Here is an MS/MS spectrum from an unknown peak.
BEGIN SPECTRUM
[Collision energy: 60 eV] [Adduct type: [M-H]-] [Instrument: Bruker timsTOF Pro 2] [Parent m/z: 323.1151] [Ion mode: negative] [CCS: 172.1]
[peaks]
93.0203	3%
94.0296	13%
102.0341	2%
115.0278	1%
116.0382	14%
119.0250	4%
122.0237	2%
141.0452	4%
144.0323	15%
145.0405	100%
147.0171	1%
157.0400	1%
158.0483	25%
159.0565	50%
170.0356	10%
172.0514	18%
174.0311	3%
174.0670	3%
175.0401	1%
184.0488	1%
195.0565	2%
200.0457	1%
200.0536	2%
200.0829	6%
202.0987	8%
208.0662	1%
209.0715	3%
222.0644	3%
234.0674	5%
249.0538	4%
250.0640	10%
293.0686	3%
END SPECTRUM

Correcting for [M-H]-, the parent compound comes out at 323.1151 + 1.0073 = 324.1224 Da.
Mass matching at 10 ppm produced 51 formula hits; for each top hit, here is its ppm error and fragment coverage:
C17H16N4O3 +0.4 ppm, 97%
C10H16N10OS -1.7 ppm, 97%
C11H17N8O2P +3.6 ppm, 99%
C10H13FN10O2 +5.2 ppm, 99%
Parsimony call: C17H16N4O3 (+0.4 ppm, RDBE 12) beats C11H17N8O2P, which covers the fragments equally but needs more heteroatom kinds.
Fragment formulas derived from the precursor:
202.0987 C11H12N3O-, loss of C6H3NO2
172.0514 C9H6N3O-, loss of C8H9NO2
170.0356 C9H4N3O-, loss of C8H11NO2
159.0565 C9H7N2O-, loss of C8H8N2O2
158.0483 C9H6N2O-, loss of C8H9N2O2
145.0405 C8H5N2O-, loss of C9H10N2O2
144.0323 C8H4N2O-, loss of C9H11N2O2
116.0382 C7H4N2-, loss of C10H11N2O3
94.0296 C5H4NO-, loss of C12H11N3O2
Here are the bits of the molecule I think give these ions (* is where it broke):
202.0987 *N(CC)Cc1nc2ccccc2c(=O)[nH]1
172.0514 *N(*)Cc1nc2ccccc2c(=O)[nH]1
170.0356 *N(*)Cc1nc2ccccc2c(=O)[nH]1
159.0565 *Cc1nc2ccccc2c(=O)[nH]1
This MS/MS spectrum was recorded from CCN(Cc1nc2ccccc2c(=O)[nH]1)C(=O)c1cc[nH]c(=O)c1, which has the formula C17H16N4O3.
